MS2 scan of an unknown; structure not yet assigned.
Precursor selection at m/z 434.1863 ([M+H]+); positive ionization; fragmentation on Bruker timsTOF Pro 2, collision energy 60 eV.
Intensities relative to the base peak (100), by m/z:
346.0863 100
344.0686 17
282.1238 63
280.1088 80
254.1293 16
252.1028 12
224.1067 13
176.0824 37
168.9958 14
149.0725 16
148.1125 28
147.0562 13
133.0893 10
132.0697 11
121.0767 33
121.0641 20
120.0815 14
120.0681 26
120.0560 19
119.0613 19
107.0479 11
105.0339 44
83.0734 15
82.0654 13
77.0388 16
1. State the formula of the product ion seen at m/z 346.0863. C16H16N3O4S+
2. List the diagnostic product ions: 105.0339 = benzoyl; 77.0388 = phenyl
3. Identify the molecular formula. C20H27N5O4S
4. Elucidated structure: O=C(c1ccc(S(=O)(=O)N2CCCC(c3cc(C(N)=O)[nH]n3)C2)cc1)N(CC)CC
